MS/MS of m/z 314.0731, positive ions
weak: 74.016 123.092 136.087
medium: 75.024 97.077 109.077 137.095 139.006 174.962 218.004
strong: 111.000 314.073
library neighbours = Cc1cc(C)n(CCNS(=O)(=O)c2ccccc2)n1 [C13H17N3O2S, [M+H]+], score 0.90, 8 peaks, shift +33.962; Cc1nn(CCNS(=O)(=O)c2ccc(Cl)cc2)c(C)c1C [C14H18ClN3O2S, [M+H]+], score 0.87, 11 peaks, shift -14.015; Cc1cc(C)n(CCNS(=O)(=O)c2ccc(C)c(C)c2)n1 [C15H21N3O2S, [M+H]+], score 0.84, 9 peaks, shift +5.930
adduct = [M+H]+
formula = C13H16ClN3O2S
precursor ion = C13H17ClN3O2S+
fragments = 218.004 C8H9ClNO2S+; 174.962 C6H4ClO2S+; 111.000 C6H4Cl+; 109.077 C6H9N2+; 97.077 C5H9N2+
groups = sulfonamide, benzene ring, pyrazole, aryl chloride
smiles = Cc1cc(C)n(CCNS(=O)(=O)c2ccc(Cl)cc2)n1
instrument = Bruker timsTOF Pro 2
collision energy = 20/40/60 eV combined
ccs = 167.9
